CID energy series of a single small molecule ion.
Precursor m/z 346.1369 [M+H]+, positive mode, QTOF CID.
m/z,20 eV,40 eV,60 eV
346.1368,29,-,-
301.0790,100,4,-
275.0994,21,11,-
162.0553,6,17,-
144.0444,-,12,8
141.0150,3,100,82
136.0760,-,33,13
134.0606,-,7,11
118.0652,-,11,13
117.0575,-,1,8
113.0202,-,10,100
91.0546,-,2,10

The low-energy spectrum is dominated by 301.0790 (C16H11F2N2O2+), the high-energy spectrum by 113.0202 (C6H3F2+).
Proposed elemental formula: C18H17F2N3O2. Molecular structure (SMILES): c1(C(=O)Nc2ccc3c(c2)N(C(=O)NCC)CC3)cc(F)cc(F)c1.
